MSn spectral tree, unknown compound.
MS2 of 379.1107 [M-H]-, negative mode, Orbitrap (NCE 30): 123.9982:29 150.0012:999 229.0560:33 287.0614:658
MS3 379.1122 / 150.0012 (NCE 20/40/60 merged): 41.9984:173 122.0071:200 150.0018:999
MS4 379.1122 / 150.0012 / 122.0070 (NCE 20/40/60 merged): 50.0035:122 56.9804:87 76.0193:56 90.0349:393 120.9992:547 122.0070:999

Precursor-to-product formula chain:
C21H19N2O3S-, minus C14H15NO2 gives C7H4NOS-, minus CO gives C6H4NS-
Based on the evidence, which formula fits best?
C21H20N2O3S
Suggested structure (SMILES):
C(=O)(COc1ccc(OC)cc1)Nc1ccc(SCc2cccnc2)cc1
